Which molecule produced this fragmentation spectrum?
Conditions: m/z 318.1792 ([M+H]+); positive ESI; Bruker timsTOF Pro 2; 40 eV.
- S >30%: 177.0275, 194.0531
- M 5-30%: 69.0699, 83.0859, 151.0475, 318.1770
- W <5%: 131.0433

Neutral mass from [M+H]+: 318.1792 - 1.0073 = 317.1719 Da.
A 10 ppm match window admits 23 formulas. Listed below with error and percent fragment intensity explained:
C15H22F3N3O +1.3 ppm, 100%
C13H19N9O +2.1 ppm, 100%
C11H24N7O2P -3.1 ppm, 100%
Candidates C15H22F3N3O and C13H19N9O share identical fragment coverage; final call C15H22F3N3O (+1.3 ppm, RDBE 5).
Identify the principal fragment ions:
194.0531 C6H7F3N3O+, loss of C9H16
177.0275 C6H4F3N2O+, loss of C9H19N
151.0475 C5H6F3N2+, loss of C10H17NO
83.0859 C6H11+, loss of C9H12F3N3O
69.0699 C5H9+, loss of C10H14F3N3O
Matched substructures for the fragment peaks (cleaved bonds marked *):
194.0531 *NC(=O)c1cnn(CC(F)(F)F)c1
177.0275 *C(=O)c1cnn(CC(F)(F)F)c1
151.0475 *c1cnn(CC(F)(F)F)c1
69.0699 *CCC(*)(C)C
Structure: CC1(C)CCCC1CCNC(=O)c1cnn(CC(F)(F)F)c1 (C15H22F3N3O).
